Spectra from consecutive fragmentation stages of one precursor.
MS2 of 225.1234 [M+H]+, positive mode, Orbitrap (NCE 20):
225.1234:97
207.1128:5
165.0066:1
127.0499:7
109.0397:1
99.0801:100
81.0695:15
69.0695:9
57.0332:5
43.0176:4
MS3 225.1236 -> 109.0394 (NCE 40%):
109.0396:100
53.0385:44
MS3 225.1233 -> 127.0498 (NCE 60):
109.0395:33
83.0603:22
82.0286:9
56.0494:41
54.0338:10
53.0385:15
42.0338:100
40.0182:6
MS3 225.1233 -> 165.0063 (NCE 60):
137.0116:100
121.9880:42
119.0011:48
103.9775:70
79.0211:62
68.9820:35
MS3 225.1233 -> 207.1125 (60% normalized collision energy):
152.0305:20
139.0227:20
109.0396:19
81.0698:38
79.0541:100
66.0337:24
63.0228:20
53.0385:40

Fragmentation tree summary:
C11H17N2O3+ -(C6H12O2)-> C5H5N2O+
C11H17N2O3+ -(C6H10O)-> C5H7N2O2+
C11H17N2O3+ -(H2O)-> C11H15N2O2+
Q: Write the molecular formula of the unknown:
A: C11H16N2O3
Q: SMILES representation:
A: Cc1c(C(=O)O)cnn1CC1CCOCC1
